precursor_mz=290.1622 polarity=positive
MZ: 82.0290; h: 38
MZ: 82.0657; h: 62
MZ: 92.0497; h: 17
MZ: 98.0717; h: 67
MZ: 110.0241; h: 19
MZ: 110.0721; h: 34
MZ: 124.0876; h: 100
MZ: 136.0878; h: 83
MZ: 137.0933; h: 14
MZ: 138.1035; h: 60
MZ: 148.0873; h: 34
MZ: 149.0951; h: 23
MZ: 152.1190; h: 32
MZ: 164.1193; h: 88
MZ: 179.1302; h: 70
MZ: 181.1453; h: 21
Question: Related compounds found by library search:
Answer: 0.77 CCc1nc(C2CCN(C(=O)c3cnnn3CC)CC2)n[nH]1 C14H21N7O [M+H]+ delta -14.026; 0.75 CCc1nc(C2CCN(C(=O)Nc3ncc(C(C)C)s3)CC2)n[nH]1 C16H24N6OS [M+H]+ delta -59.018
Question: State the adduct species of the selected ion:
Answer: [M+H]+
Question: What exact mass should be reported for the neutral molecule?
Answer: 289.1539
Question: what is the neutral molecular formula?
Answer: C14H19N5O2
Question: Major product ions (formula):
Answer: 179.1302 C9H15N4+; 164.1193 C9H14N3+; 136.0878 C7H10N3+; 124.0876 C6H10N3+; 98.0717 C4H8N3+
Question: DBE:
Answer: 8
Question: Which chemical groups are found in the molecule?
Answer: amide; piperidine
Question: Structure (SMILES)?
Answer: c1cc(CC(=O)N2CCC(c3n[nH]c(CC)n3)CC2)no1
Question: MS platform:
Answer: Bruker timsTOF Pro 2
Question: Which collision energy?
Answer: 60 eV
Question: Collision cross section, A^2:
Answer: 161.4
